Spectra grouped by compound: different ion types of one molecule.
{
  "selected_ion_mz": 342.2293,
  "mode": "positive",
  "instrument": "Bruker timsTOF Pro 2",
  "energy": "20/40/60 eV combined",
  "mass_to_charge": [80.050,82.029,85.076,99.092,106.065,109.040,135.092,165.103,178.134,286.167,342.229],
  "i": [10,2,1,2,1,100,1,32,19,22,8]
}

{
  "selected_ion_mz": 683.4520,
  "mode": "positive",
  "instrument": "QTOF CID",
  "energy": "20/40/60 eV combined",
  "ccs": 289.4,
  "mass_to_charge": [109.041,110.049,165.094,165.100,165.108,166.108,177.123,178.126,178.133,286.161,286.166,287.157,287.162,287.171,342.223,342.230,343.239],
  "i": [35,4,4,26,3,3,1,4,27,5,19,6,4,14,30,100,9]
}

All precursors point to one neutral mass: 341.2220 from 342.2293 as [M+H]+, 341.2224 from 683.4520 as [2M+H]+.
{"formula": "C19H27N5O", "fragments": "from the [2M+H]+ precursor, 342.230 C19H28N5O+, 286.166 C15H20N5O+, 178.133 C10H16N3+, 109.041 C5H5N2O+", "smiles": "Cc1c(C(=O)N2CCN(Cc3ccncc3)CC2)cnn1C(C)(C)C"}
